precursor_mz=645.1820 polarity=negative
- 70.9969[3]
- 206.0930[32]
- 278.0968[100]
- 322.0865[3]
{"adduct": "[2M-H]-", "formula": "C14H17N3O4S", "fragments": "278.0968 C13H16N3O2S-", "name": "2-{[2-(3,5-dimethyl-1,2-oxazol-4-yl)propanamido]methyl}-4-methyl-1,3-thiazole-5-carboxylic acid", "smiles": "O=C(NCc1nc(C)c(C(=O)O)s1)C(C)c1c(C)noc1C", "instrument": "Bruker timsTOF Pro 2", "collision_energy": "40 eV", "ccs": "244.8"}
